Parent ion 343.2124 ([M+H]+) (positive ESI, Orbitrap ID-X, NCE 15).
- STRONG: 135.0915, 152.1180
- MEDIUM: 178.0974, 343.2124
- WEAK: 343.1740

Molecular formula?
C19H26N4O2
Please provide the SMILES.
CCCCOc1ccc(NC(=O)NCc2cc(C3CC3)n(C)n2)cc1
